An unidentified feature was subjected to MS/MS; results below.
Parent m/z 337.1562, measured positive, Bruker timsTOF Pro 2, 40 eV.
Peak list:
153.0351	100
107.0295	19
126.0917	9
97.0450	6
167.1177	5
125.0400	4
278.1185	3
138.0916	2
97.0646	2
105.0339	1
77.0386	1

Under [M+H]+, neutral M equals 337.1562 - 1.0073 = 336.1489 Da.
formula_candidates=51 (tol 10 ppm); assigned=C17H21FN2O4; error=+1.2 ppm; rdbe=8
Fragment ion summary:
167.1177 C9H15N2O+, loss of C8H7FO3
153.0351 C8H6FO2+, loss of C9H16N2O2
126.0917 C7H12NO+, loss of C10H10FNO3
125.0400 C7H6FO+, loss of C10H16N2O3
107.0295 C7H4F+, loss of C10H18N2O4
97.0450 C6H6F+, loss of C11H16N2O4
Suggested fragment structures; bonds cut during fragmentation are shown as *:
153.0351 *C(=O)c1ccc(CO)c(F)c1
126.0917 *N1CC2COCCC2(*)C1
125.0400 *c1ccc(CO)c(F)c1
107.0295 *Cc1ccc(*)cc1F
Correct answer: OCc1ccc(C(=O)N2CC3COCCC3(C(=O)NC)C2)cc1F with formula C17H21FN2O4
